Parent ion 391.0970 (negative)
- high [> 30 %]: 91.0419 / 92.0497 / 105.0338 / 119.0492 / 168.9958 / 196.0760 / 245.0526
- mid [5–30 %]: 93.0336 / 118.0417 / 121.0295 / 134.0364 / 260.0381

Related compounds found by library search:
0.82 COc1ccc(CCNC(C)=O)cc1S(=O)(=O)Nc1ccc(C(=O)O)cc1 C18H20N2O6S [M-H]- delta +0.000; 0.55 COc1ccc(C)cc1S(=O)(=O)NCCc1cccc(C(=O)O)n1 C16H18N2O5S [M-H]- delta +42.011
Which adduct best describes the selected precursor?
[M-H]-
Calculate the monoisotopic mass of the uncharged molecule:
392.1042
Possible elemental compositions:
C18H20N2O6S (+0.2 ppm), C11H23ClFN4O6P (+3.8 ppm), C13H26ClFN2O4S2 (+9.2 ppm); 179 CHNOPSFCl formulas within 10 ppm
Q: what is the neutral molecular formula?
C18H20N2O6S
Fragment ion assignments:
168.9958 C7H5O3S-; 105.0338 C7H5O-; 92.0497 C6H6N-
Which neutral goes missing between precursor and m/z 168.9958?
C11H14N2O3
Candidate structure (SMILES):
c1(NS(=O)(=O)c2cc(CCNC(C)=O)ccc2OC)cccc(C(=O)O)c1
Instrument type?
Bruker timsTOF Pro 2
Which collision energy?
60 eV
Collision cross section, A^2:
181.6
